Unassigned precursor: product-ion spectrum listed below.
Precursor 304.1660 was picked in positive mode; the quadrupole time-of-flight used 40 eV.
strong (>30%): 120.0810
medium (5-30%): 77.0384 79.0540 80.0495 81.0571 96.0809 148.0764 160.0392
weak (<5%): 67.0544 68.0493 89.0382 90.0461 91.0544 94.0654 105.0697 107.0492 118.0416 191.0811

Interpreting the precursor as [M+H]+ gives M = 304.1660 - 1.0073, i.e. 303.1587 Da.
A 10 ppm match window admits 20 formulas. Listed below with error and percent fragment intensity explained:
C9H21N9OS -0.8 ppm, 100%
C16H21N3O3 +1.4 ppm, 100%
C9H18FN9O2 +6.5 ppm, 97%
Coverage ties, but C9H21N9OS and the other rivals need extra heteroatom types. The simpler C16H21N3O3 is right (+1.4 ppm; RDBE 8).
Main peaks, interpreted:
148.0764 C9H10NO+, loss of C7H12N2O2
120.0810 C8H10N+, loss of C8H12N2O3
96.0809 C6H10N+, loss of C10H12N2O3
81.0571 C5H7N+, loss of C11H15N2O3
80.0495 C5H6N+, loss of C11H16N2O3
79.0540 C6H7+, loss of C10H15N3O3
77.0384 C6H5+, loss of C10H17N3O3; phenyl
Record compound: 3-cyclopropyl-3-hydroxy-N-{[4-(methylcarbamoyl)phenyl]methyl}azetidine-1-carboxamide [C16H21N3O3] C(NC(=O)N1CC(O)(C2CC2)C1)c1ccc(C(=O)NC)cc1
